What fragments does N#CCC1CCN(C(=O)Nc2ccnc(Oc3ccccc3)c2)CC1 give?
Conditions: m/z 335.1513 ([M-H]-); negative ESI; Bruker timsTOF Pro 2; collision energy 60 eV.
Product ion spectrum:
66.035: 0.28 = C4H4N-, 91.031: 0.21 = C5H3N2-, 92.049: 0.11 = C6H6N-, 93.035: 0.42 = C6H5O-, 107.002: 0.08,
116.050: 0.10, 134.012: 0.67 = C6H2N2O2-, 135.020: 1.00 = C6H3N2O2-, 141.045: 0.16, 143.061: 0.19,
144.046: 0.49, 168.042: 0.08, 168.047: 0.20 = C11H6NO-, 170.062: 0.08 = C11H8NO-, 183.058: 0.07 = C11H7N2O-,
211.053: 0.09 = C12H7N2O2-
Ion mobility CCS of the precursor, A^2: 202.2
